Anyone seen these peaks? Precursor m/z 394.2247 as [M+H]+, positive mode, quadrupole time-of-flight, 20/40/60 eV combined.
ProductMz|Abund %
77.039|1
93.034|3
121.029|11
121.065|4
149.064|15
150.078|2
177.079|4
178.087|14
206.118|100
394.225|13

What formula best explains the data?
C22H27N5O2
Determine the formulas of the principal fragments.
206.118 C12H16NO2+, 178.087 C10H12NO2+, 121.065 C8H9O+, 121.029 C7H5O2+
Groups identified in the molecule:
amide, tertiary amine, nitrile, benzene ring, pyridine, piperazine
Assigned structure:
CCOc1cccc(C(=O)N(C)CCN2CCN(c3ccc(C#N)nc3)CC2)c1
Compound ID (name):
N-{2-[4-(6-cyanopyridin-3-yl)piperazin-1-yl]ethyl}-3-ethoxy-N-methylbenzamide
